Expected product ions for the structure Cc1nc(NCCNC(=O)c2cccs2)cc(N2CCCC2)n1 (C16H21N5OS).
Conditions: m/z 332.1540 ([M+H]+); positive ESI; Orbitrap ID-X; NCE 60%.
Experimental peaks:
[110.9894,100] <C5H3OS+>
[121.0755,13] <C7H9N2+>
[138.1021,11] <C7H12N3+>
[154.0316,60] <C7H8NOS+>
[164.1183,4] <C9H14N3+>
[179.1288,55] <C9H15N4+>
[205.1444,69] <C11H17N4+>
[314.1424,8] <C16H20N5S+>
